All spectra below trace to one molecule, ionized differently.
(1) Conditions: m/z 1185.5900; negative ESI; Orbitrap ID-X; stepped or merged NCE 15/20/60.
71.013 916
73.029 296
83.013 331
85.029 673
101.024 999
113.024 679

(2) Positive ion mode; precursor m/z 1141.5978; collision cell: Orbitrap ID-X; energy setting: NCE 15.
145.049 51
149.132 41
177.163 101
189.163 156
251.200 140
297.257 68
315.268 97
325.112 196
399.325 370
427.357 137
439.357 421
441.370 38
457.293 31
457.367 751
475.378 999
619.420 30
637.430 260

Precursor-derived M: 1140.5918 from 1185.5900 as [M+HCOO]-, 1140.5905 from 1141.5978 as [M+H]+.
Q: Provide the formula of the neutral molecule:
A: C54H92O25
Q: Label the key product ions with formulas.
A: from the [M+HCOO]- precursor, 85.029 C4H5O2-; 83.013 C4H3O2-; 73.029 C3H5O2-; 71.013 C3H3O2-
Q: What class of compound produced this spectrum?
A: Prenol lipids
Q: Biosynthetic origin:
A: Terpenoids > Triterpenoids > Oleanane triterpenoids
Q: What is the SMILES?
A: CC(COC1OC(CO)C(O)C(O)C1O)C1CCC2(CCC3(C)C(CCC4C5(C)CCC(OC6OC(CO)C(O)C(O)C6OC6OC(CO)C(O)C(O)C6O)C(C)(COC6OC(CO)C(O)C(O)C6O)C5CCC43C)C2O)CO1
Q: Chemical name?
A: Hosenkoside K
